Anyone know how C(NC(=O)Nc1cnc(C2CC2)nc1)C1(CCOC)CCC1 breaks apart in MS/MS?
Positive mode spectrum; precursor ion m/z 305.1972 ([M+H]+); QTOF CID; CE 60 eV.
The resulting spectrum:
162.0666:76[C8H8N3O+] 136.0874:14[C7H10N3+] 135.0553:5 134.0353:100[C6H4N3O+] 122.0355:8[C5H4N3O+] 109.0764:22[C6H9N2+] 108.0559:53[C5H6N3+] 107.0606:25[C6H7N2+] 107.0243:15[C5H3N2O+] 106.0403:39[C5H4N3+] 92.0496:6[C6H6N+] 81.0451:24[C4H5N2+] 80.0494:10[C5H6N+] 79.0293:30[C4H3N2+] 69.0450:6 68.0500:5
